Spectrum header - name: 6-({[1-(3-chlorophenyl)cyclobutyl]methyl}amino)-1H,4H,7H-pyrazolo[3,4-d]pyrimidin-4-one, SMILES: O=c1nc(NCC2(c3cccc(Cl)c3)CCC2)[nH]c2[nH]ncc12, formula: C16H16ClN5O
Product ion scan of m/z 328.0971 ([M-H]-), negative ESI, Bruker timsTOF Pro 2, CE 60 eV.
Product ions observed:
191.0380 : 100 / 133.0159 : 30 C5HN4O- / 135.0309 : 10 C5H3N4O- / 162.0415 : 9 C6H4N5O- / 92.0255 : 4 / 106.0289 : 4 / 108.0197 : 4
